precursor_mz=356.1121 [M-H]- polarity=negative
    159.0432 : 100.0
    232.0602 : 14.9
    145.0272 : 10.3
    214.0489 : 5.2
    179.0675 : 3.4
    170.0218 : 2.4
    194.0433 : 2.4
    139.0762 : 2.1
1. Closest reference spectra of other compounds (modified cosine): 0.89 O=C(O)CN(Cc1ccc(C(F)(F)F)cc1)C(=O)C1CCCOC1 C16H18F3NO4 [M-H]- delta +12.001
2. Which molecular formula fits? C17H18F3NO4
3. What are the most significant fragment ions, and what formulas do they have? 232.0602 C10H9F3NO2-; 214.0489 C10H7F3NO-; 159.0432 C8H6F3-; 145.0272 C7H4F3-
4. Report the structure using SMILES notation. O=C(O)CN(Cc1ccc(C(F)(F)F)cc1)C(=O)C1CC2CCC1O2
5. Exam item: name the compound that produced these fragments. 2-(1-{7-oxabicyclo[2.2.1]heptan-2-yl}-N-{[4-(trifluoromethyl)phenyl]methyl}formamido)acetic acid
6. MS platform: Bruker timsTOF Pro 2
7. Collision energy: 40 eV
8. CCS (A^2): 183.7
